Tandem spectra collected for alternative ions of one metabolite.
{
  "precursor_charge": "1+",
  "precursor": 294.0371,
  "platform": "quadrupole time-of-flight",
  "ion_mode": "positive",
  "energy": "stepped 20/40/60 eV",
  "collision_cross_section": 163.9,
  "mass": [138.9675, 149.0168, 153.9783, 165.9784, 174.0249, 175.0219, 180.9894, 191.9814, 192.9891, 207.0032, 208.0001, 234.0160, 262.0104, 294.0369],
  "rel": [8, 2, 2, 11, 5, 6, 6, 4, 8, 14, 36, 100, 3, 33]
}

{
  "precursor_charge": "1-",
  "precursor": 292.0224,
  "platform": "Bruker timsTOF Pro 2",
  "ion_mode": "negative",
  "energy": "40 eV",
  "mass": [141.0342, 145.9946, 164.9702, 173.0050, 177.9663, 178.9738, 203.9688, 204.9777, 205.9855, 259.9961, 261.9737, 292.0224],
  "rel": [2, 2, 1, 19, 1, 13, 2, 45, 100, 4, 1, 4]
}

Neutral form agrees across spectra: 293.0298 from 294.0371 as [M+H]+, 293.0297 from 292.0224 as [M-H]-.
Which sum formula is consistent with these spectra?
C12H11N3O2S2
For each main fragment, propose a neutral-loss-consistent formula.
from the [M+H]+ precursor, 262.0104 C11H8N3OS2+; 234.0160 C10H8N3S2+; 208.0001 C8H6N3S2+; 192.9891 C8H5N2S2+; 191.9814 C8H4N2S2+
Give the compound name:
N-{3,10-dithia-5,12-diazatricyclo[7.3.0.0,2,6]dodeca-1(9),2(6),4,7,11-pentaen-4-yl}-2-methoxypropanamide
Structure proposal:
COC(C)C(=O)Nc1nc2ccc3scnc3c2s1
